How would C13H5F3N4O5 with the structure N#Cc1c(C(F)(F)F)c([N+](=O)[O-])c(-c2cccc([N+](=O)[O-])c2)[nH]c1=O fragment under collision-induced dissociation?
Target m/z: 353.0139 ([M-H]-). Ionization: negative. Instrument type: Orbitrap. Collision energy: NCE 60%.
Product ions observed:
peaks = [(65.9983, 1000), (261.0270, 889, "C13H4F3N2O-"), (114.0348, 183), (213.0265, 138), (193.0203, 115), (233.0324, 95, "C12H4F3N2-"), (142.0296, 67), (210.0304, 46, "C11H4N3O2-"), (41.9983, 45, "CNO-"), (306.0120, 42, "C13H3F3N3O3-"), (238.0250, 42, "C12H4N3O3-"), (260.0192, 41), (262.0224, 39, "C12H3F3N3O-"), (235.0120, 35, "C11H2F3N2O-"), (276.0141, 32, "C13H3F3N2O2-"), (249.0271, 27, "C12H4F3N2O-"), (229.0211, 26), (241.0209, 25, "C13H3F2N2O-"), (248.0196, 24, "C12H3F3N2O-"), (148.0016, 22)]
